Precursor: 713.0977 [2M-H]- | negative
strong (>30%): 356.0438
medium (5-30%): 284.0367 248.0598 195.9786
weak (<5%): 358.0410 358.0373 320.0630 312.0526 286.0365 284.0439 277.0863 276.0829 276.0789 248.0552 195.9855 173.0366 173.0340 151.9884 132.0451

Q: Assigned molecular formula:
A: C17H12ClN3O4
Q: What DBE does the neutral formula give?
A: 13
Q: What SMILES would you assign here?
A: Cn1nc(C(=O)Nc2cc(C(=O)O)ccc2Cl)c2ccccc2c1=O
Q: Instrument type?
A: Bruker timsTOF Pro 2
Q: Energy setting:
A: 20/40/60 eV combined
Q: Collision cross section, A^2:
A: 251.6
